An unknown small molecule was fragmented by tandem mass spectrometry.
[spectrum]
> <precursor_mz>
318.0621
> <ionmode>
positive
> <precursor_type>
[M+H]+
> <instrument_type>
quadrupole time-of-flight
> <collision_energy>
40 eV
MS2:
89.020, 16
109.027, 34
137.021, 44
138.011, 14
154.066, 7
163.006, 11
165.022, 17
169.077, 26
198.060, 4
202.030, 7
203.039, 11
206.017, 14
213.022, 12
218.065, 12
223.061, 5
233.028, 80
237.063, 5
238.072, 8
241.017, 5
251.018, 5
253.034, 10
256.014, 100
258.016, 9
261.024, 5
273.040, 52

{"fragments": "273.040 C12H9ClF3N2+, 256.014 C12H6ClF3N+, 233.028 C12H7ClFN2+", "neutral_losses": "CH3NO (formamide (or NH3 + CO)) to 273.040", "formula": "C13H11ClF3N3O", "rdbe": "8", "groups": "amide; aniline nitrogen; nitrile; benzene ring; pyrrolidine; trifluoromethyl; aryl chloride", "smiles": "N#Cc1ccc(Cl)cc1N1CC(C(N)=O)C(C(F)(F)F)C1"}
